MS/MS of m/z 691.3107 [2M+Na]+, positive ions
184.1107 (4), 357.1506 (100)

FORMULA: C17H20F2N4O
GROUPS: urea, benzene ring, pyrrolidine, pyrazole
SMILES: FC(F)Cn1ccc(NC(=O)N2CCCC2Cc2ccccc2)n1
INSTRUMENT: Bruker timsTOF Pro 2
COLLISION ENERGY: 40 eV
CCS: 248.6
